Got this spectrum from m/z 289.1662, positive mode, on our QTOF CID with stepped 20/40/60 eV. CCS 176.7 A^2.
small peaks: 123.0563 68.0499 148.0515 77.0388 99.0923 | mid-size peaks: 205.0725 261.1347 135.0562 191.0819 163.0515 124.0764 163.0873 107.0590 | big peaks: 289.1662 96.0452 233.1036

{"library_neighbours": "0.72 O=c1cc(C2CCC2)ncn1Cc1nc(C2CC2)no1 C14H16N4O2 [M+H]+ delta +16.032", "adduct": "[M+H]+", "neutral_mass": "288.1586", "formula": "C15H20N4O2", "fragments": "261.1347 C13H17N4O2+; 233.1036 C11H13N4O2+; 205.0725 C9H9N4O2+; 135.0562 C7H7N2O+; 96.0452 C5H6NO+", "smiles": "CC(C)Cc1noc(Cn2cnc(C3CCC3)cc2=O)n1"}
